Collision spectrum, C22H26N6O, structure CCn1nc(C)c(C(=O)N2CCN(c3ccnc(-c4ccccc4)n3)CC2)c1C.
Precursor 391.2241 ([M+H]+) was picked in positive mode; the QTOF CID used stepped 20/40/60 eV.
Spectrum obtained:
123.0557  52% C6H7N2O+
151.0871  86% C8H11N2O+
192.1137  4% C10H14N3O+
198.1031  2% C12H12N3+
220.1450  10% C12H18N3O+
241.1453  2% C14H17N4+
391.2258  100% C22H27N6O+
CCS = 202.4
